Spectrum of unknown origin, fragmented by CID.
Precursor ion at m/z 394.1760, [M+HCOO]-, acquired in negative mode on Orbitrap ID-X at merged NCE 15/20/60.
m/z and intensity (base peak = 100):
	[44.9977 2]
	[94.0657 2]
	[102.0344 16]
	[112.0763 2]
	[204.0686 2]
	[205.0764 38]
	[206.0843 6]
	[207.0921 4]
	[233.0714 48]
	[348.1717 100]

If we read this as [M+HCOO]-, the neutral should be 394.1760 - 44.9982 = 349.1778 Da.
19 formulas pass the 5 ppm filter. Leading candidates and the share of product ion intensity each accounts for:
C11H21F2N9O2 -2.4 ppm, 96%
C21H23N3O2 -3.5 ppm, 100%
C12H25FN7O2P -3.8 ppm, 99%
Highest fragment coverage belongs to C21H23N3O2, which deviates by -3.5 ppm and has RDBE 12.
Annotated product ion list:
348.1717 C21H22N3O2-, loss of formic acid from the adduct (CH2O2)
233.0714 C15H9N2O-, loss of C7H15NO3
207.0921 C14H11N2-, loss of C8H13NO4
206.0843 C14H10N2-, loss of C8H14NO4
205.0764 C14H9N2-, loss of C8H15NO4
The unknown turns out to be rac-(2R,5S)-5-hydroxy-2-methyl-N-(2-phenyl-1H-indol-3-yl)piperidine-1-carboxamide; its formula is C21H23N3O2 and its SMILES is CC1CCC(O)CN1C(=O)Nc1c(-c2ccccc2)[nH]c2ccccc12.
